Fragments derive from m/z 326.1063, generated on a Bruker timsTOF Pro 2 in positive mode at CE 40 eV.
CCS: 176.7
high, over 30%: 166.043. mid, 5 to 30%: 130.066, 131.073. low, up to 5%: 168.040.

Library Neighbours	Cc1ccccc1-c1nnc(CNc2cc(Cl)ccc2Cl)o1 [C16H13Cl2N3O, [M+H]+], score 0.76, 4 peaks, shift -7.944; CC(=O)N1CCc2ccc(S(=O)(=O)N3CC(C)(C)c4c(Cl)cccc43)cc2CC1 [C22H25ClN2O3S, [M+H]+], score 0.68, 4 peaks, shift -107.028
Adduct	[M+H]+
Candidate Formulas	C18H16ClN3O (+2.6 ppm), C15H20ClN3OS (-7.8 ppm), C12H21Cl2N3O3 (+9.3 ppm), C8H11F4N9O (-10.0 ppm); 58 CHNOPSFCl formulas within 10 ppm
Formula	C18H16ClN3O
Smiles	Cn1c(CN2CCc3c(Cl)cccc32)nc2ccccc2c1=O
